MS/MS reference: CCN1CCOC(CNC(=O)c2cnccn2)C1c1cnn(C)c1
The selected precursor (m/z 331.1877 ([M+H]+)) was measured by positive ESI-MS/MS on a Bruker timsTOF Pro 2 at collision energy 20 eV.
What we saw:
72.081, 55; 95.060, 4; 126.092, 16; 137.071, 4; 163.087, 6; 190.134, 5; 196.145, 14; 208.145, 76; 244.121, 5; 260.115, 16; 286.131, 18; 331.188, 100
Collision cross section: 179.0
